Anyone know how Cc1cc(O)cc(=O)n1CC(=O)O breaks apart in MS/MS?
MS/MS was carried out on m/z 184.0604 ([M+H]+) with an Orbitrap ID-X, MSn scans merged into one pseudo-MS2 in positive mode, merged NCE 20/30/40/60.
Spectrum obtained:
strong (>30%): 55.0177 84.0443 [C4H6NO+] 138.0549 [C7H8NO2+] 166.0498 [C8H8NO3+] 184.0603 [C8H10NO4+]
medium (5-30%): 42.0338 67.0177 96.0443 [C5H6NO+] 110.0600 [C6H8NO+]
weak (<5%): 41.0386 56.0130 68.9969 82.0650 [C5H8N+] 85.0283 126.0548 [C6H8NO2+]
